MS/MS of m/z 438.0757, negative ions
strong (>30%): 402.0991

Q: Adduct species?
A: [M+Cl]-
Q: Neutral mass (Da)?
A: 403.1065
Q: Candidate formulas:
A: C15H25Cl2F2N3OS (-0.1 ppm), C18H20F3NO4S (-0.5 ppm), C15H18F5NO6 (+2.2 ppm), C18H17F4NO5 (+5.0 ppm); 86 CHNOPSFCl formulas within 5 ppm
Q: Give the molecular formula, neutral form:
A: C18H20F3NO4S
Q: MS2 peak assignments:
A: 402.0991 C18H19F3NO4S-
Q: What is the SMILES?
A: CCOc1ccc(S(=O)(=O)NCC(O)c2ccc(C(F)(F)F)cc2)cc1C
Q: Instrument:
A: Orbitrap ID-X
Q: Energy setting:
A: 15% (normalized)
